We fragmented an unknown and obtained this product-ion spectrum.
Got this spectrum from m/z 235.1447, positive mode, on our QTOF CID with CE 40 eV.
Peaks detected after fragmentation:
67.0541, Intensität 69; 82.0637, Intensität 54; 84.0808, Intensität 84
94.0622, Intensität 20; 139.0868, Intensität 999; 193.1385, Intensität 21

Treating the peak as [M+H-NH3]+ leaves a neutral of 235.1447 + 16.0193 = 251.1640 Da.
10 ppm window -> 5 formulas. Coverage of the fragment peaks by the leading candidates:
C10H22FN3O3 -2.2 ppm, 17%
C13H21N3O2 +2.4 ppm, 97%
C11H26NO3P -4.2 ppm, 86%
C12H26ClNO2 -4.9 ppm, 0%
C8H22ClN7 +5.8 ppm, 17%
Under C13H21N3O2, m/z 84.0808 reads as C5H10N+; under C11H26NO3P it has no valid formula.
Formula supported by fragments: C13H21N3O2, +2.4 ppm, RDBE 5.
Fragment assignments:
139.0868 C7H11N2O+, loss of C6H8O
84.0808 C5H10N+, loss of C8H9NO2
82.0637 C5H8N+, loss of C8H11NO2
67.0541 C5H7+, loss of C8H12N2O2
Fragment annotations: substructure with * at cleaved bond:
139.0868 *N1CCN(C2CC2)C(=O)C1
84.0808 *CC1(N)CCC1
82.0637 *CC1(N)CCC1
67.0541 *CC1(*)CCC1
With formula C13H21N3O2, the structure that explains the spectrum is NC1(CC(=O)N2CCN(C3CC3)C(=O)C2)CCC1.
